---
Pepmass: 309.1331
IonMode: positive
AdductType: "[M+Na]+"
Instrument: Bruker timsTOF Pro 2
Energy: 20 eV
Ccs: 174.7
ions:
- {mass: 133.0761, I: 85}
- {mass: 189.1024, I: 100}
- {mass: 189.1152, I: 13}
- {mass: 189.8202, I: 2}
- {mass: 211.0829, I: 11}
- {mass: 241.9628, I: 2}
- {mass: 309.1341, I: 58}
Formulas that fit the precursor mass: C8H18N10S (+0.8 ppm), C15H18N4O2 (+3.2 ppm), C10H24FN2O4P (-6.6 ppm); 22 CHNOPSFCl formulas within 10 ppm. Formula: C15H18N4O2. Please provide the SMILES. CCc1nc(CN2CC(C)C(=O)Nc3ccccc32)no1. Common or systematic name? 5-[(5-ethyl-1,2,4-oxadiazol-3-yl)methyl]-3-methyl-2,3,4,5-tetrahydro-1H-1,5-benzodiazepin-2-one.
